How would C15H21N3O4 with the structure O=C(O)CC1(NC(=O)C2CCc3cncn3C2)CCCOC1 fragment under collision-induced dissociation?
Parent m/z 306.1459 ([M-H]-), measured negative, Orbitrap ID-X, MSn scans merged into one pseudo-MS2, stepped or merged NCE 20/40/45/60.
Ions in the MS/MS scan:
large (>30%) at m/z 306.1453 [C15H20N3O4-] 41.9983 [CNO-] 164.0826 [C8H10N3O-].
medium (5-30%) at m/z 158.0822 [C7H12NO3-] 80.0380 [C4H4N2-] 121.0771 [C7H9N2-] 93.0458 [C5H5N2-] 146.0723 [C8H8N3-].
small (<5%) at m/z 141.0555 [C7H9O3-] 106.0537 [C6H6N2-] 66.0349 [C4H4N-] 134.0722 [C7H8N3-].
